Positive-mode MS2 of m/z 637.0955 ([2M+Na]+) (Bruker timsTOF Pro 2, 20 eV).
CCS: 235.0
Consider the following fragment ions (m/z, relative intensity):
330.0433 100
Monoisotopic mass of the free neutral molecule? 307.0539
Formula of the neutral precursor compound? C12H10FN5O2S
